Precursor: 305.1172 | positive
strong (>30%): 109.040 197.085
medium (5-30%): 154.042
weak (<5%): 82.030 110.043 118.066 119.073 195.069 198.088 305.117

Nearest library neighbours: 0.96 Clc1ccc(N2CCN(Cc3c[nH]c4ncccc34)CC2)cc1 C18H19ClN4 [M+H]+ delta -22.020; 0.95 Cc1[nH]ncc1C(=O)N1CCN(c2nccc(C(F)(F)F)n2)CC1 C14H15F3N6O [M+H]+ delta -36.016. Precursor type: [M+H]+. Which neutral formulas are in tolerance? C12H18ClFN4O2 (-1.0 ppm), C15H17ClN4O (+2.7 ppm), C8H19F2N4O4P (-4.2 ppm); 51 CHNOPSFCl formulas within 10 ppm. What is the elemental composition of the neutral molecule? C15H17ClN4O. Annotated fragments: 197.085 C10H14ClN2+; 154.042 C8H9ClN+; 119.073 C8H9N+; 109.040 C5H5N2O+. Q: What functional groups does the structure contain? amide, aniline nitrogen, benzene ring, piperazine, pyrazole, aryl chloride. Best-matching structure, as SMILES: Cc1[nH]ncc1C(=O)N1CCN(c2cccc(Cl)c2)CC1. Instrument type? Bruker timsTOF Pro 2. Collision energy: 20/40/60 eV combined. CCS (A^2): 175.9.
